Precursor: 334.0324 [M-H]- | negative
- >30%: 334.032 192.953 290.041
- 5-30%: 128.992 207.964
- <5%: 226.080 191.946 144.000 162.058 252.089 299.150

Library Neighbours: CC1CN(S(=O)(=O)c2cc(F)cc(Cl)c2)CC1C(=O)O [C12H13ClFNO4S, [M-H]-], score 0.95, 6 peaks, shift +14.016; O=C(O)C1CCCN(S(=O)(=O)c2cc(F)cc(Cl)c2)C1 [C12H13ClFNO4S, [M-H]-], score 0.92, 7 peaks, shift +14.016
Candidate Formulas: C13H15ClFNO4S (+0.7 ppm), C11H14NO9P (-2.8 ppm), C13H12ClF2NO5 (+7.4 ppm), C9H11ClFN7O2S (+8.7 ppm); 96 CHNOPSFCl formulas within 10 ppm
Formula: C13H15ClFNO4S
Fragments: 290.041 C12H14ClFNO2S-; 207.964 C6H4ClFNO2S-; 192.953 C6H3ClFO2S-; 128.992 C6H3ClF-
Neutral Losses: CO2 (carbon dioxide) to 290.041
Smiles: CC1CN(S(=O)(=O)c2cc(F)cc(Cl)c2)CCC1C(=O)O
Instrument: Bruker timsTOF Pro 2
Collision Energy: stepped 20/40/60 eV
Ccs: 181.0
